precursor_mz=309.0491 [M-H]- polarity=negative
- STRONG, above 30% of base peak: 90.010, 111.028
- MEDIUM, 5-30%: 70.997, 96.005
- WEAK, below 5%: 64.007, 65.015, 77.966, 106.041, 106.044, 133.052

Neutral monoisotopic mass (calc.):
310.0558
Formula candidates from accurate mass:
C12H14N4O2S2 (+1.8 ppm), C10H11N6O4P (-5.0 ppm), C7H12F2N8S2 (-9.9 ppm); 81 CHNOPSFCl formulas within 10 ppm
Which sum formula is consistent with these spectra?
C12H14N4O2S2
What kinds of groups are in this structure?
nitrile; sulfonamide; thiophene; pyrazole
Which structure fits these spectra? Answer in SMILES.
Cc1cc(S(=O)(=O)Nc2nn(C)c(C)c2C#N)sc1C
What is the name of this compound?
N-(4-cyano-1,5-dimethyl-1H-pyrazol-3-yl)-4,5-dimethylthiophene-2-sulfonamide
MS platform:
Bruker timsTOF Pro 2
CE:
60 eV
Collision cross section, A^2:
175.2
